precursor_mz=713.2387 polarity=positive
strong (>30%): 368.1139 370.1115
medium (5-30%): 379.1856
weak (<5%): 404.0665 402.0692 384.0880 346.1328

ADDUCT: [2M+Na]+
FORMULA: C18H20ClN3O2
INSTRUMENT: Bruker timsTOF Pro 2
COLLISION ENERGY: stepped 20/40/60 eV
CCS: 251.5
